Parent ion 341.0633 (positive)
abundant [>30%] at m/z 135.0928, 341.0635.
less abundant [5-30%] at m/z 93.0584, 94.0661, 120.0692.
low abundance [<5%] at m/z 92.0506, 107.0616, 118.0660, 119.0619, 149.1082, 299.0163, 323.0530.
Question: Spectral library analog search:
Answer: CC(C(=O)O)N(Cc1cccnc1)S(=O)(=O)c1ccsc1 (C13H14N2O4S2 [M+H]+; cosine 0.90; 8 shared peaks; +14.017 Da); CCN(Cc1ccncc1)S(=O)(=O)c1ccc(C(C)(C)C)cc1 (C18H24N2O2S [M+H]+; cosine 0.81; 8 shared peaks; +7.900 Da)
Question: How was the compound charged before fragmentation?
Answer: [M+H]+
Question: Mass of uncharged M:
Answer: 340.0551
Question: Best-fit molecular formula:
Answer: C14H16N2O4S2
Question: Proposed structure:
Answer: CC(C)N(Cc1cccnc1)S(=O)(=O)c1csc(C(=O)O)c1
Question: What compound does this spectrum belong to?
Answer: 4-[(propan-2-yl)[(pyridin-3-yl)methyl]sulfamoyl]thiophene-2-carboxylic acid
Question: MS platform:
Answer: Bruker timsTOF Pro 2
Question: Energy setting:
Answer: 20/40/60 eV combined
Question: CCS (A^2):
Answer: 176.9
